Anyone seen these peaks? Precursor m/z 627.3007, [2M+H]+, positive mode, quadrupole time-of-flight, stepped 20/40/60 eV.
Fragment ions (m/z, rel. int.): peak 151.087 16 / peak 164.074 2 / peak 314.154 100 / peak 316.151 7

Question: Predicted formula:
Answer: C14H23N3O3S
Question: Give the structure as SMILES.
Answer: O=S1(=O)CCN(C(=O)c2cnn(CC(C)C)c2)CCC1C
